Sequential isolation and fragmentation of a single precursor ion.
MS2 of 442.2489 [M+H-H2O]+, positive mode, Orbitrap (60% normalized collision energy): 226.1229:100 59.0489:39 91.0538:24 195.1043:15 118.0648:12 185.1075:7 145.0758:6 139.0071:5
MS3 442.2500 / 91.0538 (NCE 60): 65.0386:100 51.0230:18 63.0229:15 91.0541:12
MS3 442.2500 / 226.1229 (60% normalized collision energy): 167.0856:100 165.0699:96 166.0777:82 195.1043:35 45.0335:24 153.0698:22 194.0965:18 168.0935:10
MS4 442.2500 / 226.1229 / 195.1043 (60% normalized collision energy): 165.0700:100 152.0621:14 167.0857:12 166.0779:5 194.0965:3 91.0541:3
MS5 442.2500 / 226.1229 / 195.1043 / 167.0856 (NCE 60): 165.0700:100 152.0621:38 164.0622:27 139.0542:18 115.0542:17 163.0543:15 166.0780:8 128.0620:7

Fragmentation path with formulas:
C28H32N3O2+, minus C21H25N3O2 gives C7H7+
C28H32N3O2+, minus C13H16N2O gives C15H16NO+, minus CH3O gives C14H13N+, minus CH2N gives C13H11+
formula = C28H33N3O3
smiles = COCc1ccc(-c2ccc(N(CC(N)C(C)OC)C(=O)C3CC3c3ccccn3)cc2)cc1
